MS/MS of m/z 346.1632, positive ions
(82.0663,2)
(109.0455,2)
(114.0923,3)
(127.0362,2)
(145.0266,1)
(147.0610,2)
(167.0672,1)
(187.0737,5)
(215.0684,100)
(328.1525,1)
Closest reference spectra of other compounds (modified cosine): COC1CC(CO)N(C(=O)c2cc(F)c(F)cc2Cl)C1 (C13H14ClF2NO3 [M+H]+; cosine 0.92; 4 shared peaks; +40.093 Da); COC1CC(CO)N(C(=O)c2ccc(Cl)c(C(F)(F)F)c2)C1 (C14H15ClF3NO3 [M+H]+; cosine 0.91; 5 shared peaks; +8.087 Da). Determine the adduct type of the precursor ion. [M+H]+. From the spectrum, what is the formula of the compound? C17H22F3NO3. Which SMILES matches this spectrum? COC1CC(CO)N(C(=O)c2ccc(C(C)(C)C(F)(F)F)cc2)C1. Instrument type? Bruker timsTOF Pro 2. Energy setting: 40 eV. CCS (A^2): 181.0.
